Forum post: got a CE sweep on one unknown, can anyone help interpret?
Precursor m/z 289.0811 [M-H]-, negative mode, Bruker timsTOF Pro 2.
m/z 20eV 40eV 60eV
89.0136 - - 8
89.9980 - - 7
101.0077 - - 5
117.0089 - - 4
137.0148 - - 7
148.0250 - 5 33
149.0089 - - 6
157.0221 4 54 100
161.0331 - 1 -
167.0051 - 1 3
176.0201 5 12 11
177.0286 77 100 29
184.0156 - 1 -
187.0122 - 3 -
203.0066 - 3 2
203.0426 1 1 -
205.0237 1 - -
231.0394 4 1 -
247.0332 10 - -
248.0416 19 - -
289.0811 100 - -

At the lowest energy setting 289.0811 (C12H12F3N2O3-) is the base peak; at the highest, 157.0221 (C6H3F2N2O-) is.
MS2 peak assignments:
248.0416 C9H7F3N2O3-; 247.0332 C9H6F3N2O3-; 177.0286 C6H4F3N2O-; 176.0201 C6H3F3N2O-; 157.0221 C6H3F2N2O-; 148.0250 C5H3F3N2-
Based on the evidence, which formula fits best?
C12H13F3N2O3
Best-matching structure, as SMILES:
O=C(Nc1cc(C(F)(F)F)c[nH]c1=O)C(C)OCC=C
